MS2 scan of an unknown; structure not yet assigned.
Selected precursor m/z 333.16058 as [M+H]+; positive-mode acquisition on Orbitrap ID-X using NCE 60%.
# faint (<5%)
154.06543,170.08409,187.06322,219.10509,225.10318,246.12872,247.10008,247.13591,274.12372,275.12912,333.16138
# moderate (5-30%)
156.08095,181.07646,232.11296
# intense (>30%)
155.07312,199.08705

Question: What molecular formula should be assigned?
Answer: C21H20N2O2
Question: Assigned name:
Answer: ROCK inhibitor-2
Question: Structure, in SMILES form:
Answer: COc1cccc(C(C)NC(=O)c2ccc(-c3ccncc3)cc2)c1
